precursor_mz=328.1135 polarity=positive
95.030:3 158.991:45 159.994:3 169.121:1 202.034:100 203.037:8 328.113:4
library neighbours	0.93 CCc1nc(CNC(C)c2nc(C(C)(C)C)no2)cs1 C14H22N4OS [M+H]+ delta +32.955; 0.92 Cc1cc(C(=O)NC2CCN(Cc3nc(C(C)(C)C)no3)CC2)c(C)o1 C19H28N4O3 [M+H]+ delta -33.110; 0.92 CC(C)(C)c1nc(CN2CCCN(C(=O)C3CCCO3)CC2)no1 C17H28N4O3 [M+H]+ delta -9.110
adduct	[M+H]+
neutral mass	327.1053
formula	C14H18FN3O3S
groups	sulfonamide; benzene ring; aryl fluoride
name	N-[(5-tert-butyl-1,2,4-oxadiazol-3-yl)methyl]-4-fluoro-N-methylbenzene-1-sulfonamide
smiles	CN(Cc1noc(C(C)(C)C)n1)S(=O)(=O)c1ccc(F)cc1
instrument	Bruker timsTOF Pro 2
collision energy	20 eV
ccs	172.0
